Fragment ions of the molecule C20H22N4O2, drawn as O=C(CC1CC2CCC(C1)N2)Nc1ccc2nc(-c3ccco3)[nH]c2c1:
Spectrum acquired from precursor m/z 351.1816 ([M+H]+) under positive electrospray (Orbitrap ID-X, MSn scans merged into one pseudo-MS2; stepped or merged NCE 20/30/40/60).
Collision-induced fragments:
mz|I|label
67.0542|93|C5H7+
79.0542|105|C6H7+
80.0494|83|C5H6N+
81.0698|92|C6H9+
109.1012|87|C8H13+
124.1120|98|C8H14N+
133.0634|75|C7H7N3+
152.1069|988|C9H14NO+
171.0791|132|C10H9N3+
172.0869|369|C10H10N3+
200.0818|999|C11H10N3O+
351.1812|251|C20H23N4O2+
